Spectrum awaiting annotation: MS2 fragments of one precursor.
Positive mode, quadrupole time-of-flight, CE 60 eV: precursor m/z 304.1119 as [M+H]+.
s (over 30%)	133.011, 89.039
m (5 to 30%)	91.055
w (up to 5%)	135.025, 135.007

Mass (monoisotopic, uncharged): 303.1041. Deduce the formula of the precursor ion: C15H18N3O2S+. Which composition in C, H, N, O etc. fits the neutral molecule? C15H17N3O2S. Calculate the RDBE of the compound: 9. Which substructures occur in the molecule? amide, benzene ring, thiazole. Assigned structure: N(CCNC(=O)c1sc(C)nc1-c1ccccc1)C(C)=O.
